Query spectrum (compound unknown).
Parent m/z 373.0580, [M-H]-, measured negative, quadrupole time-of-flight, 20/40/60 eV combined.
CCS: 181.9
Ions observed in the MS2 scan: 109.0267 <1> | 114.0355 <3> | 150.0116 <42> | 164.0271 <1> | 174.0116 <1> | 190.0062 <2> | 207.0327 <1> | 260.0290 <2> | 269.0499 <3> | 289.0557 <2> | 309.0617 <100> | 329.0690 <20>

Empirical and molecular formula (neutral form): C16H14ClF3N2O3. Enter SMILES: O=C(Cn1ccc2ccc(Cl)cc21)N1CCC(C(=O)O)(C(F)(F)F)C1. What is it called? 1-[2-(6-chloro-1H-indol-1-yl)acetyl]-3-(trifluoromethyl)pyrrolidine-3-carboxylic acid.
